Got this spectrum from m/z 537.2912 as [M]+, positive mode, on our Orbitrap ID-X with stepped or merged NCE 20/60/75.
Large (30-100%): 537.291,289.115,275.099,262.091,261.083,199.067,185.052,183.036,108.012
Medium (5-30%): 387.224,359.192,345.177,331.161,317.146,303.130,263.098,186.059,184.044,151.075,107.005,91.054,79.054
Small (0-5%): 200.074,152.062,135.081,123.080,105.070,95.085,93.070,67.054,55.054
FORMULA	C36H42O2P+
SMILES	CC1=C(C)C(=O)C(CCCCCCCCCC[P+](c2ccccc2)(c2ccccc2)c2ccccc2)=CC1=O
NAME	SKQ-1 ion
